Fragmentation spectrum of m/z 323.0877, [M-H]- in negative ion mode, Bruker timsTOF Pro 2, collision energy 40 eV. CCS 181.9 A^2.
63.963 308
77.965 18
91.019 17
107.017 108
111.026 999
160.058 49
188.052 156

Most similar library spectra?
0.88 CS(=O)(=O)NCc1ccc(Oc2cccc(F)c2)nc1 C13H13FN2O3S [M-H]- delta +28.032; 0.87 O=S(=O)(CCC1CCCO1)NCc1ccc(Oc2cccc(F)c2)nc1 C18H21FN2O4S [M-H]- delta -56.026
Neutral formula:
C15H17FN2O3S
PRECURSOR_FORMULA:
C15H16FN2O3S-
Annotate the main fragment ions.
188.052 C11H7FNO-, 160.058 C10H7FN-, 111.026 C6H4FO-, 107.017 C3H7O2S-, 63.963 O2S-
Give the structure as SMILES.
CCCS(=O)(=O)NCc1ccc(Oc2cccc(F)c2)nc1
